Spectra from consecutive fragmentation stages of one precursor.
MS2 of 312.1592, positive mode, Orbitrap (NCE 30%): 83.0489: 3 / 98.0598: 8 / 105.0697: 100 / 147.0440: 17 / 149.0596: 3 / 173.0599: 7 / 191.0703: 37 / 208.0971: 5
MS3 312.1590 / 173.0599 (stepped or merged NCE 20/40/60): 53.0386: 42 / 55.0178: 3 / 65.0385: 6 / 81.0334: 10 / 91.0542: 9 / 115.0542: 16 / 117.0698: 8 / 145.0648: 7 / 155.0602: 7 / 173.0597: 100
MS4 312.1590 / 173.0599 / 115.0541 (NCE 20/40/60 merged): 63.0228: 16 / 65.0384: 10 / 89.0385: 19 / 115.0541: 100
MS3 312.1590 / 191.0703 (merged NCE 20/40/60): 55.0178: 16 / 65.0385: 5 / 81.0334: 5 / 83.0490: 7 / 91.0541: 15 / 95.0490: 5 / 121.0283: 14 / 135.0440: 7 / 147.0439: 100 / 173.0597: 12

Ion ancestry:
C19H22NO3+, minus C8H13NO gives C11H9O2+, minus C2H2O2 gives C9H7+
C19H22NO3+, minus C8H11N gives C11H11O3+
adduct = [M+H]+
formula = C19H21NO3
smiles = O1CC(CCC(=O)NC(C)c2ccccc2)Oc2ccccc21
